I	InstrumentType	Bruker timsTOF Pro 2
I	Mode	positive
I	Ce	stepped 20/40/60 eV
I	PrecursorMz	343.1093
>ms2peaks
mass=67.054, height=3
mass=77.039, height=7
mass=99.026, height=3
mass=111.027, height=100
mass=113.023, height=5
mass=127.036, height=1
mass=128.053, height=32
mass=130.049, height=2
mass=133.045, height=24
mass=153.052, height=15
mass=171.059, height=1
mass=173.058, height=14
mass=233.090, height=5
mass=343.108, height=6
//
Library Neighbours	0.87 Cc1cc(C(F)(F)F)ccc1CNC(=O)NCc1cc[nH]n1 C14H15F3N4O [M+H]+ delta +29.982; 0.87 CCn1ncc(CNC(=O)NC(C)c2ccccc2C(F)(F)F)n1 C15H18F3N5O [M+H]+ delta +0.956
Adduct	[M+H]+
Formula	C16H17F3N2OS
Fragments	133.045 C9H6F+; 128.053 C6H10NS+; 111.027 C6H7S+
Smiles	CC(NC(=O)NCCc1cccs1)c1cccc(C(F)(F)F)c1
